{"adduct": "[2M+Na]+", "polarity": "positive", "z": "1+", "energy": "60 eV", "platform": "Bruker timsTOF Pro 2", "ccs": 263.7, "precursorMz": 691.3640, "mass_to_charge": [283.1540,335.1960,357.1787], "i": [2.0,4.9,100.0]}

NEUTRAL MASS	334.1868
FORMULA	C16H25F3N2O2
RDBE	4
